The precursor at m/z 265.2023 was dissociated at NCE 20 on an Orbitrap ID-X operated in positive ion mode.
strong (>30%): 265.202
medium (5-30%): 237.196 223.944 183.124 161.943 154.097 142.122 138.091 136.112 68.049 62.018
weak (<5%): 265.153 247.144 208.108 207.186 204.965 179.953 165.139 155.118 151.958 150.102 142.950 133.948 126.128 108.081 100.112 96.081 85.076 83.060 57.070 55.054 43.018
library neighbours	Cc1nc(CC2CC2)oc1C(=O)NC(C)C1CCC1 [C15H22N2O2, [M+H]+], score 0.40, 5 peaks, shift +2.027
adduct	[M+H]+
candidate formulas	C14H24N4O (0.0 ppm), C11H25FN4O2 (-4.3 ppm)
formula	C14H24N4O
fragments	183.124 C8H15N4O+, 154.097 C7H12N3O+, 68.049 C4H6N+
diagnostic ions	57.070 = butyl cation
smiles	CC1(Cn2cc(CNC3CCCCC3)nn2)COC1
